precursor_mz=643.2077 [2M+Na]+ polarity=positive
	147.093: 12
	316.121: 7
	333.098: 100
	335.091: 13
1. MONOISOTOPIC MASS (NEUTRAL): 310.1084
2. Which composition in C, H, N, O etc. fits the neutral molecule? C15H19ClN2O3
3. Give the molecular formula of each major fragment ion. 333.098 C15H19ClN2NaO3+
4. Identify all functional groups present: amide, secondary amine, benzene ring, morpholine, aryl chloride
5. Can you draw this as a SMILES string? O=C(C1COCCN1)N1CCOC(c2ccccc2Cl)C1
6. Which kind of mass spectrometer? Bruker timsTOF Pro 2
7. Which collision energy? 60 eV
8. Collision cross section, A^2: 249.3
